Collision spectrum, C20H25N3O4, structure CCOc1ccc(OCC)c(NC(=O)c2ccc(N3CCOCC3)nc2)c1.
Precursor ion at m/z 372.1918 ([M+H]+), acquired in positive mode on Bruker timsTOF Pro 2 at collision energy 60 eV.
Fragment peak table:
92.0497/4
119.0610/12 <C7H7N2+>
120.0449/7 <C7H6NO+>
120.0684/6 <C7H8N2+>
147.0560/40 <C8H7N2O+>
191.0823/100 <C10H11N2O2+>
242.0932/5 <C13H12N3O2+>
270.0878/6 <C14H12N3O3+>
